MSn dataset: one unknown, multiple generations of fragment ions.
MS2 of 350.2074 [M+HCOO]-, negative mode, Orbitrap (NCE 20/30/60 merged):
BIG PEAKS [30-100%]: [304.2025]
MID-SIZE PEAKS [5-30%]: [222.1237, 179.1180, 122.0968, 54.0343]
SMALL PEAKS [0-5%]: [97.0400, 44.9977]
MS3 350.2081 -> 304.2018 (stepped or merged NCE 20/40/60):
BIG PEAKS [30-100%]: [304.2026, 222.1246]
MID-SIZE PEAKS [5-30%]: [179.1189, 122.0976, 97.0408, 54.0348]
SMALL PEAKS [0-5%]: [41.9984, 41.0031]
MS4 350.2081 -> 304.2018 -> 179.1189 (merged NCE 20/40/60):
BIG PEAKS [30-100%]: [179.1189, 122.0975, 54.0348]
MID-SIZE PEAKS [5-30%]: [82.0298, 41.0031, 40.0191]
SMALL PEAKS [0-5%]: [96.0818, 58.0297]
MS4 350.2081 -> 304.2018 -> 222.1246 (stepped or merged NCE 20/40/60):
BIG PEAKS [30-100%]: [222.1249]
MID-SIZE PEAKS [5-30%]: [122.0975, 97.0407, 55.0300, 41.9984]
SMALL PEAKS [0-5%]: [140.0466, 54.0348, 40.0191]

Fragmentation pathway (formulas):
C18H28N3O4- -(CH2O2)-> C17H26N3O2- -(C7H11NO)-> C10H15N2O-
C18H28N3O4- -(CH2O2)-> C17H26N3O2- -(C6H10)-> C11H16N3O2-
Anyone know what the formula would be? C17H27N3O2. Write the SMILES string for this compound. CNc1cc(=O)n(C2CCCCC2)c(=O)n1C1CCCCC1.
